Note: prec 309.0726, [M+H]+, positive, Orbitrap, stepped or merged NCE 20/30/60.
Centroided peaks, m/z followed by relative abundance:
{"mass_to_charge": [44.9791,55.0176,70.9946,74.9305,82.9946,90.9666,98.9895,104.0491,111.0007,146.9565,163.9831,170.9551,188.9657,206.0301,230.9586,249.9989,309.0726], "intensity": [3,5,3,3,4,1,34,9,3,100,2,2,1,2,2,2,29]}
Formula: C14H16N2O2S2
Smiles: CCCN=C(NS(=O)(=O)c1cccs1)c1ccccc1
Name: N-[phenyl(propylamino)methylene]-2-thiophenesulfonamide
